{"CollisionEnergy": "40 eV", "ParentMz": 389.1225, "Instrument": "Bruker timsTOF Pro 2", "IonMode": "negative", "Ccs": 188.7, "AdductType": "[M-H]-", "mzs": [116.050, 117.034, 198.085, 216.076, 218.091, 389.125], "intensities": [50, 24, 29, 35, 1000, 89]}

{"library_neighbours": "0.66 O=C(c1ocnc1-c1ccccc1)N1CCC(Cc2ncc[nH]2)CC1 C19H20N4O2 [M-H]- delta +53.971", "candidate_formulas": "C19H17F3N4O2 (-1.5 ppm), C14H15FN10O3 (-3.8 ppm), C20H22O8 (-4.3 ppm), C12H20ClFN10S (+8.2 ppm); 143 CHNOPSFCl formulas within 10 ppm", "formula": "C19H17F3N4O2", "rdbe": "12", "smiles": "n1coc(C(=O)N2CCCC(c3ncc(C(F)(F)F)[nH]3)C2)c1-c1ccccc1"}
